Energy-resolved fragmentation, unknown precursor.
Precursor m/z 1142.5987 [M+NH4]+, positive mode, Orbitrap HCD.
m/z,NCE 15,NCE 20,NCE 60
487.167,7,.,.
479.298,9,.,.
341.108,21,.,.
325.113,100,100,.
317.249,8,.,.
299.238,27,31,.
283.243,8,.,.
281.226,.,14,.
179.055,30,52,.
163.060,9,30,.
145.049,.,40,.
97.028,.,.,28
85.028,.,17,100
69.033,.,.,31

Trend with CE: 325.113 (C12H21O10+) dominant early, 85.028 (C4H5O2+) dominant late.
{"fragments": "341.108 C12H21O11+; 325.113 C12H21O10+; 299.238 C21H31O+; 281.226 C21H29+; 179.055 C6H11O6+; 163.060 C6H11O5+; 145.049 C6H9O4+; 97.028 C5H5O2+", "formula": "C53H88O25", "class": "Steroids and steroid derivatives / Steroidal glycosides", "smiles": "COC1CC(OC2CCC3(C)C(=CCC4C3CCC3(C)C(C(C)O)CCC43O)C2)OC(C)C1OC1OC(C)C(OC2OC(COC3OC(COC4OC(CO)C(O)C(O)C4O)C(O)C(O)C3O)C(O)C(O)C2O)C(OC)C1O"}
